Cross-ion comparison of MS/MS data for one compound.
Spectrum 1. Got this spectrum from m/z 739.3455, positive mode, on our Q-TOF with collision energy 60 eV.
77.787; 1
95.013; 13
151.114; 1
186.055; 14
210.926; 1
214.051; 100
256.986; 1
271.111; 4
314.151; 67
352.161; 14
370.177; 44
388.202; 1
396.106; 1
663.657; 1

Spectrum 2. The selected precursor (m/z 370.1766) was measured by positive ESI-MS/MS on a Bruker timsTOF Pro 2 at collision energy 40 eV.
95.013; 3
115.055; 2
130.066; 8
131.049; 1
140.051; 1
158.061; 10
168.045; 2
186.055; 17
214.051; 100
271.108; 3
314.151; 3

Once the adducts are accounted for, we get 369.1691 from 739.3455 as [2M+H]+, 369.1693 from 370.1766 as [M+H]+.
Which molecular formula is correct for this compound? C20H23N3O4. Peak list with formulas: from the [2M+H]+ precursor, 370.177 C20H24N3O4+; 314.151 C17H20N3O3+; 214.051 C12H8NO3+; 186.055 C11H8NO2+; 95.013 C5H3O2+. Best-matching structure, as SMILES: CCC(=O)N1CCCN(C(=O)c2cccc(NC(=O)c3ccco3)c2)CC1.
